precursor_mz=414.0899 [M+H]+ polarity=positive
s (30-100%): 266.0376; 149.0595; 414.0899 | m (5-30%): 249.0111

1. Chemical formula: C22H17ClFNO4
2. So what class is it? Benzoic acids and derivatives
3. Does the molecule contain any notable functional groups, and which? carboxylic acid; amide; benzene ring; aryl fluoride; aryl chloride
4. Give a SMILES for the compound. Fc1ccc(Oc2ccc(Cl)cc2C(=O)NC(C)c2ccc(C(=O)O)cc2)cc1
5. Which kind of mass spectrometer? Orbitrap ID-X
6. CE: NCE 15%
